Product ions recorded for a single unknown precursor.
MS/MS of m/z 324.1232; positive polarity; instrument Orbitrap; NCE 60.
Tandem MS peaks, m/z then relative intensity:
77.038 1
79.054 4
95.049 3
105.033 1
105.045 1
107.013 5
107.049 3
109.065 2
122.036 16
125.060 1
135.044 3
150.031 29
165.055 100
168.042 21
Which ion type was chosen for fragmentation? [M+H]+. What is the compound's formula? C19H17NO4. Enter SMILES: COc1cccc(OC)c1C(=O)Oc1cccc2ccc(C)nc12. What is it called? GNF-Pf-1456.
